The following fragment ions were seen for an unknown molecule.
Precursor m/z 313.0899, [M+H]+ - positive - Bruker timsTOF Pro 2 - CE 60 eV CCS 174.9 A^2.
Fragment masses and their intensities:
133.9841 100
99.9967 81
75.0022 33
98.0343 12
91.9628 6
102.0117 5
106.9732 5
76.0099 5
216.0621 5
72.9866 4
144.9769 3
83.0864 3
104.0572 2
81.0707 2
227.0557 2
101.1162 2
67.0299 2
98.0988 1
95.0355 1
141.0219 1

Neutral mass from [M+H]+: 313.0899 - 1.0073 = 312.0826 Da.
Mass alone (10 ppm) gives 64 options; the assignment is C11H16N6OS2, error -0.2 ppm, RDBE 7.
Sub-formulas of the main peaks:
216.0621 C8H14N3S2+, loss of C3H3N3O
133.9841 C2H4N3S2+, loss of C9H13N3O
102.0117 C2H4N3S+, loss of C9H13N3OS
99.9967 C2H2N3S+, loss of C9H15N3OS
98.0343 C3H4N3O+, loss of C8H13N3S2
83.0864 C6H11+, loss of C5H6N6OS2
Likely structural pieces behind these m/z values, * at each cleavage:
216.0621 *Sc1nnc(NC2CCCCC2)s1
133.9841 *Nc1nnc(S*)s1
102.0117 *Nc1nnc(*)s1
99.9967 *Nc1nnc(*)s1
Pretty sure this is Nc1nnc(CSc2nnc(NC3CCCCC3)s2)o1 - formula checks out as C11H16N6OS2.
